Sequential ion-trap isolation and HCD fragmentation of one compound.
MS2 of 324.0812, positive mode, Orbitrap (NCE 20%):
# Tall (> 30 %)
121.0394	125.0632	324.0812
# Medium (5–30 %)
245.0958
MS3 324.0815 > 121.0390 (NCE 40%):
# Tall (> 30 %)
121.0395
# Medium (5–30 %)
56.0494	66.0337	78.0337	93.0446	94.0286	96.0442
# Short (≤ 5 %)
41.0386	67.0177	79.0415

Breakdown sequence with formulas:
C14H15FN3O3S+ -(C8H10FNO2S)-> C6H5N2O+
Identify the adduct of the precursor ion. [M+H]+. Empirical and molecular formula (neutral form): C14H14FN3O3S. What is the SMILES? CS(=O)(=O)N(CC(=O)Nc1cccnc1)c1cccc(F)c1.
